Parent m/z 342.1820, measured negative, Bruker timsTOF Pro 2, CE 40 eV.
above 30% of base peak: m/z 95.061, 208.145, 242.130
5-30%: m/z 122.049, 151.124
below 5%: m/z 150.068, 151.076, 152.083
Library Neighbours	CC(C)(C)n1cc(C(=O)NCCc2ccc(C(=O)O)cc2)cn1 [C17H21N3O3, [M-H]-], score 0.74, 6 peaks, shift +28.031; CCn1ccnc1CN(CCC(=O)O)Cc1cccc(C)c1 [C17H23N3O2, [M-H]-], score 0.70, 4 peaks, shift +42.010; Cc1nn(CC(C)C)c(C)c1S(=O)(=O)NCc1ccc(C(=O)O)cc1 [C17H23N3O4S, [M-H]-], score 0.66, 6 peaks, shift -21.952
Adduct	[M-H]-
Candidate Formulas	C19H25N3O3 (-0.9 ppm), C13H31Cl2N5O (-3.8 ppm), C14H31FNO5P (-9.1 ppm), C15H31ClFNO4 (-9.6 ppm); 39 CHNOPSFCl formulas within 10 ppm
Formula	C19H25N3O3
Smiles	CCc1c(C(=O)N(C)Cc2ccc(C(=O)O)cc2)cnn1C(C)(C)C
